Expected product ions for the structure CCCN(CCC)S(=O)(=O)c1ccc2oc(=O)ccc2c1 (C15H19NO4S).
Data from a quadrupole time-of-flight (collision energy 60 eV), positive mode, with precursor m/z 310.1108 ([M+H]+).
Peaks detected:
**strong, 30-100%** 89.039 117.035
**medium, 5-30%** 63.023 72.082 100.112
Collision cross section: 168.6
